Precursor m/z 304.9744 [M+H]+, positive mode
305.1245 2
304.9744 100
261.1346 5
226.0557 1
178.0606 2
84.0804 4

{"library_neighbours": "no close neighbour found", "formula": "C13H9BrN2S", "rdbe": "10", "instrument": "Orbitrap ID-X", "collision_energy": "NCE 20"}
